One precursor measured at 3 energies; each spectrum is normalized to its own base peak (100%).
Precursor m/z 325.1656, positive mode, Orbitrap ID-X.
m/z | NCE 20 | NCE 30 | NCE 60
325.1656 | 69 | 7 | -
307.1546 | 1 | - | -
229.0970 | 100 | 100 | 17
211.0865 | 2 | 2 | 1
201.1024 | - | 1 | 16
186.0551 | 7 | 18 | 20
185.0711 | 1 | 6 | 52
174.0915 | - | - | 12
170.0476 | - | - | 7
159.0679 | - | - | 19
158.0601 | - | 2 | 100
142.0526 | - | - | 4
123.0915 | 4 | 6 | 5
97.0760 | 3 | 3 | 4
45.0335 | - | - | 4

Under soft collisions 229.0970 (C13H13N2O2+) leads; under hard collisions 158.0601 (C10H8NO+) leads.
Question: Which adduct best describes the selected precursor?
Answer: [M+H]+
Question: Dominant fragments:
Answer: 229.0970 C13H13N2O2+, 201.1024 C12H13N2O+, 186.0551 C11H8NO2+, 185.0711 C11H9N2O+, 159.0679 C10H9NO+, 158.0601 C10H8NO+
Question: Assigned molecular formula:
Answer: C18H20N4O2
Question: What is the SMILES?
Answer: COc1ccc2nccc(C(=O)NCCn3nc(C)cc3C)c2c1
